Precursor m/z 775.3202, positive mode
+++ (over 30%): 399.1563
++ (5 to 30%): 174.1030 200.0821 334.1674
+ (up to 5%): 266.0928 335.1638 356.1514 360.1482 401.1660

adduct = [2M+Na]+
formula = C20H20N6O2
precursor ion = C40H40N12NaO4+
fragments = 200.0821 C11H10N3O+; 174.1030 C10H12N3+
groups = amide, urea, benzene ring, pyridine, pyrazole
smiles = CCc1c(C(=O)Nc2ccc3c(c2)N(C(N)=O)CC3)cnn1-c1ccccn1
instrument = Bruker timsTOF Pro 2
collision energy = 60 eV
ccs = 271.9
